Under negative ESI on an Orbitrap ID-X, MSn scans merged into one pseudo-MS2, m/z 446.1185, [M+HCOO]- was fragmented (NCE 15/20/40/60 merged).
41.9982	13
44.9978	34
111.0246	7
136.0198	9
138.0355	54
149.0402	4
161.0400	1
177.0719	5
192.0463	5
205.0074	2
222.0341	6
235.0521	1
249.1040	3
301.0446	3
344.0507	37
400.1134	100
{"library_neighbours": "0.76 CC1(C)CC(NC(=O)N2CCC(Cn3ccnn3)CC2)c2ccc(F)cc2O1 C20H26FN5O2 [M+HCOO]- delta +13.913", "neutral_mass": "401.1209", "formula": "C20H20FN3O3S", "fragments": "400.1134 C20H19FN3O3S-, 344.0507 C16H11FN3O3S-, 222.0341 C9H8N3O2S-, 192.0463 C10H7FNO2-, 177.0719 C11H10FO-, 111.0246 C6H4FO-, 41.9982 CNO-", "smiles": "c1cc2c(cc1F)OC(C)(C)CC2NC(=O)CCc1nc(-c2cccs2)no1"}
